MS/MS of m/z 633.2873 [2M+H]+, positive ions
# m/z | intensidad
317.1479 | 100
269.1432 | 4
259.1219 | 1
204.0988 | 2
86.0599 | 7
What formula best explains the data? C15H19F3N2O2. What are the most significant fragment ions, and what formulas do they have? 86.0599 C4H8NO+. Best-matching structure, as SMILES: CC(Cc1ccc(C(F)(F)F)cc1)NC(=O)C1CC(O)CN1. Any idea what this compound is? 4-hydroxy-N-{1-[4-(trifluoromethyl)phenyl]propan-2-yl}pyrrolidine-2-carboxamide. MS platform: Bruker timsTOF Pro 2. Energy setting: 40 eV. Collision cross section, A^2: 223.4.
